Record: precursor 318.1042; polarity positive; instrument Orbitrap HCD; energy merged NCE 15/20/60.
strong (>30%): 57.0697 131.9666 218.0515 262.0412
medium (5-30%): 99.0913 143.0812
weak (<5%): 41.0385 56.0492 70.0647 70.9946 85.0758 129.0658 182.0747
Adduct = [M+H]+
Formula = C13H20ClN3O2S
Precursor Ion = C13H21ClN3O2S+
Diagnostic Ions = 57.0697 = butyl cation
Groups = tertiary amine; carbamate; piperazine; thiazole; aryl chloride
Smiles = CC(C)(C)OC(=O)N1CCN(Cc2cnc(Cl)s2)CC1
